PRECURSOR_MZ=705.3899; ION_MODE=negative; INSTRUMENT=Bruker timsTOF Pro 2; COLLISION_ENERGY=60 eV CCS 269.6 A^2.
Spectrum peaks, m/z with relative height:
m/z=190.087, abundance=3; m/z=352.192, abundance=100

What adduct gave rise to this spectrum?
[2M-H]-
neutral_monoisotopic_mass:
353.1991
Precursor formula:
C44H53N2O6-
Major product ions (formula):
352.192 C22H26NO3-; 190.087 C11H12NO2-
Propose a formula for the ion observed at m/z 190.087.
C11H12NO2-
Give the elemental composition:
C22H27NO3
Count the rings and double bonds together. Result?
10
Predicted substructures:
amide; phenol; benzene ring
Annotation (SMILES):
CC(C)(C)c1ccc(O)c(NC(=O)c2cccc(C3CCCOC3)c2)c1
